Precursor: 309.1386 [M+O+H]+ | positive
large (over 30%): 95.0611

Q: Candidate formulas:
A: C11H21FN4O2S (-1.8 ppm), C14H20N4OS (+2.1 ppm), C13H22ClFN2O2 (+3.5 ppm), C10H20N4O6 (-6.4 ppm); 24 CHNOPSFCl formulas within 10 ppm
Q: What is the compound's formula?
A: C14H20N4OS
Q: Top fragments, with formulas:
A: 95.0611 C5H7N2+
Q: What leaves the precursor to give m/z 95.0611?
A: C9H14N2O2S
Q: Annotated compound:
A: 1-[(5-methyl-1,3,4-oxadiazol-2-yl)methyl]-4-[1-(thiophen-3-yl)ethyl]piperazine
Q: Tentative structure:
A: Cc1nnc(CN2CCN(C(C)c3ccsc3)CC2)o1
Q: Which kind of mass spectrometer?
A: Bruker timsTOF Pro 2
Q: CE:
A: 40 eV
Q: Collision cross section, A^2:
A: 170.8
